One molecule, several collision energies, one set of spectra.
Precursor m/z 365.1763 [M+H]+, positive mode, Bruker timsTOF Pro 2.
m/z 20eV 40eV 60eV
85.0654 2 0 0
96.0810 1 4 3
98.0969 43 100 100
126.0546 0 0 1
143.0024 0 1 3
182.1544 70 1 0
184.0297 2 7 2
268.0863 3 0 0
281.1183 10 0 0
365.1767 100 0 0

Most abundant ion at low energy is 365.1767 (C16H25N6O2S+); at high energy it is 98.0969 (C6H12N+).
1. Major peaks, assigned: 281.1183 C11H17N6OS+, 182.1544 C11H20NO+, 98.0969 C6H12N+
2. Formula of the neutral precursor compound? C16H24N6O2S
3. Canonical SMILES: N1(C(=O)C(C)(C)C)CCC(CSc2nnc3nc(O)c(C)nn23)CC1
